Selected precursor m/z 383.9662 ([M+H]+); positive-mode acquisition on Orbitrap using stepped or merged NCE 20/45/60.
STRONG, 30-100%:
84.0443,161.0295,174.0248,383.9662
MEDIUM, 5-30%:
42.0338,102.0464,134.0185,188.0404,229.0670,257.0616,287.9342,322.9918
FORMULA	C13H10IN3OS
SMILES	CC1=NN(c2nc(-c3ccc(I)cc3)cs2)C(=O)C1
NAME	2-[4-(4-Iodo-phenyl)-thiazol-2-yl]-5-methyl-2,4-dihydro-pyrazol-3-one
